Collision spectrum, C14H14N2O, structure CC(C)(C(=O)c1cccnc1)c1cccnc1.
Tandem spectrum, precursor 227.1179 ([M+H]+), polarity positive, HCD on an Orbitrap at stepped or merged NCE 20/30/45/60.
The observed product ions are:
121.0884 <100>
227.1182 <83>
120.0807 <69>
106.0650 <61>
79.0415 <8>
93.0572 <5>
